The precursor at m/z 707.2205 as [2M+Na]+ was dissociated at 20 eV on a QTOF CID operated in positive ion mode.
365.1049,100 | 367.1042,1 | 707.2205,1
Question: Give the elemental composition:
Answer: C17H18N4O2S
